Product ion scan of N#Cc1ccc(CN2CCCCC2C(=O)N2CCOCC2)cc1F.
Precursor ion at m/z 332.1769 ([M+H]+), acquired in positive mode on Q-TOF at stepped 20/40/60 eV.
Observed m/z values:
LARGE, over 30%: m/z 217.115 134.041
MEDIUM, 5 to 30%: m/z 332.178 107.030
CCS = 183.5
